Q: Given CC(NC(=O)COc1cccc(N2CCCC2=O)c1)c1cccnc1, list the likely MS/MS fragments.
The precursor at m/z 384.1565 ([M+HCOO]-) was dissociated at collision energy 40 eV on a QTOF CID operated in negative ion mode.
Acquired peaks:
(176.0723, 1000)(C10H10NO2-) (201.1043, 224)(C12H13N2O-) (280.1458, 177)(C17H18N3O-) (216.0680, 109)(C12H10NO3-) (134.0621, 101)(C8H8NO-) (280.1575, 50)
Collision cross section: 188.4
